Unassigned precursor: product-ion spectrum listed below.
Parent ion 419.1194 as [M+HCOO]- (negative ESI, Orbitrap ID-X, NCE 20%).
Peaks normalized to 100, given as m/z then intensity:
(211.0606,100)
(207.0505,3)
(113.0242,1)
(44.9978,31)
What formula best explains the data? C16H22O10
What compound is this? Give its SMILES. COc1cc(C(=O)OC2OC(CO)C(O)C(O)C2O)cc(OC)c1OC
Name: C16H22O10
